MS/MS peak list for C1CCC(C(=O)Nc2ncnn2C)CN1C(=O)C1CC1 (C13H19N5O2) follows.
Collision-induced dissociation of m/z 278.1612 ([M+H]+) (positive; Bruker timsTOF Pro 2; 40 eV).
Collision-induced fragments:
mass 69.034 | ab 14.3 | label C4H5O+; mass 84.081 | ab 100.0 | label C5H10N+; mass 99.067 | ab 67.8 | label C3H7N4+; mass 111.067 | ab 14.6 | label C4H7N4+; mass 112.076 | ab 87.4 | label C6H10NO+;
mass 125.046 | ab 7.0 | label C4H5N4O+; mass 152.107 | ab 17.3 | label C9H14NO+; mass 210.135 | ab 13.5 | label C9H16N5O+
